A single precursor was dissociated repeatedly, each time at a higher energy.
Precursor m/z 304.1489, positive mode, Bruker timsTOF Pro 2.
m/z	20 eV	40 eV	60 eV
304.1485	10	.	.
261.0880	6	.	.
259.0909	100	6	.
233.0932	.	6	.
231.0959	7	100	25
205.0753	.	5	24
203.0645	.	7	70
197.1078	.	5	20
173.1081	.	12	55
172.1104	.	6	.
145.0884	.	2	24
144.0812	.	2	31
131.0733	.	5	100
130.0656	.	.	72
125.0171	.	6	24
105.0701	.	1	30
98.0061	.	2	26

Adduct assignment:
[M+H]+
Product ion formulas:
259.0909 C14H15N2OS+; 231.0959 C13H15N2S+; 203.0645 C11H11N2S+; 173.1081 C11H13N2+; 125.0171 C5H5N2S+; 105.0701 C8H9+; 98.0061 C4H4NS+
Empirical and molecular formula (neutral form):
C16H21N3OS
Suggested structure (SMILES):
Cc1cc(C)cc(-n2ccnc2SC(C)C(=O)N(C)C)c1
